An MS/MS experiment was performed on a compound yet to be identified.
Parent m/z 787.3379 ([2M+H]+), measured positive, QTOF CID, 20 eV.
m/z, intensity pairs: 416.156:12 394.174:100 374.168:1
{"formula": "C20H22F3N3O2", "rdbe": "10", "smiles": "CC(=O)N1CCC(C)(c2nc(C3(c4cccc(C(F)(F)F)c4)CCC3)no2)C1", "name": "1-[3-methyl-3-(3-{1-[3-(trifluoromethyl)phenyl]cyclobutyl}-1,2,4-oxadiazol-5-yl)pyrrolidin-1-yl]ethan-1-one"}
